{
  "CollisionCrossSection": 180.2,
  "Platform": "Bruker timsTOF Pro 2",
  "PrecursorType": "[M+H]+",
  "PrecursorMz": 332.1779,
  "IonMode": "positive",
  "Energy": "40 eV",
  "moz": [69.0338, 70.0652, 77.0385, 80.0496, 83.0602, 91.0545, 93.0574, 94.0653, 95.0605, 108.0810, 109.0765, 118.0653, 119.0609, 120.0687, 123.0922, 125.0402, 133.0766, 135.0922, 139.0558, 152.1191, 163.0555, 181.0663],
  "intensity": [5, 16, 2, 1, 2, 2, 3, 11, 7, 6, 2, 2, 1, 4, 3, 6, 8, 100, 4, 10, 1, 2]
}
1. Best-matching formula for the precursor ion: C18H23FN3O2+
2. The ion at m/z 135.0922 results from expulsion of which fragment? C10H12FNO2
3. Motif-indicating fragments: 70.0652 = pyrrolinium (proline/pyrrolidine immonium)
4. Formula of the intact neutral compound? C18H22FN3O2
5. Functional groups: amide, benzene ring, pyrrolidine, pyrazole, aryl fluoride
6. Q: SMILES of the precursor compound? Cn1cc(C2CCCN2C(=O)CCCOc2ccccc2F)cn1
